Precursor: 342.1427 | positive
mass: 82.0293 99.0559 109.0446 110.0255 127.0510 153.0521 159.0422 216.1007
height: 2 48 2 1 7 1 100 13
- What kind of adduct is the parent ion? [M+H]+
- What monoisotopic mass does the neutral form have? 341.1351
- Neutral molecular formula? C16H18F3N3O2
- Give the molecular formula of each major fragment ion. 159.0422 C8H6F3+, 127.0510 C5H7N2O2+, 99.0559 C4H7N2O+
- Name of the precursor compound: 1-(carbamoylamino)-N-cyclopropyl-N-{[4-(trifluoromethyl)phenyl]methyl}cyclopropane-1-carboxamide
- Please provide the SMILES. NC(=O)NC1(C(=O)N(Cc2ccc(C(F)(F)F)cc2)C2CC2)CC1
- Instrument: Bruker timsTOF Pro 2
- CE: 40 eV
- CCS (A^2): 248.9
